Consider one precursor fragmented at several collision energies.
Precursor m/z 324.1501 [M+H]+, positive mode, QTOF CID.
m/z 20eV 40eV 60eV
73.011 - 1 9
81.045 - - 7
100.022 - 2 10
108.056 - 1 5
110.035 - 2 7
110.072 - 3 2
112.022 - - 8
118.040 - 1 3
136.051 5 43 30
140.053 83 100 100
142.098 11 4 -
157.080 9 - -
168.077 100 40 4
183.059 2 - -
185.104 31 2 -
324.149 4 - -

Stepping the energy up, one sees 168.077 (C7H10N3O2+) lose its lead to 140.053 (C7H10NS+).
formula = C14H21N5O2S
smiles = COCCn1ccc(NC(=O)NC(C)(C)c2nc(C)cs2)n1
name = 3-[1-(2-methoxyethyl)-1H-pyrazol-3-yl]-1-[2-(4-methyl-1,3-thiazol-2-yl)propan-2-yl]urea
